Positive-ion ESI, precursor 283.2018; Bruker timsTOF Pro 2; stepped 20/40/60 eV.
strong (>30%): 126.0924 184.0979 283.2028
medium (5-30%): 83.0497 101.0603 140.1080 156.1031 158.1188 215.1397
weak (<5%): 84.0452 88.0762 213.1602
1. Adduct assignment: [M+H]+
2. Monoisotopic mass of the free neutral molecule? 282.1943
3. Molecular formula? C15H26N2O3
4. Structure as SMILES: CC1CN(C(=O)N(C)C2CCCC2)CC2(CCOC2)O1
5. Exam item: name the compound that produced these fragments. N-cyclopentyl-N,7-dimethyl-2,6-dioxa-9-azaspiro[4.5]decane-9-carboxamide
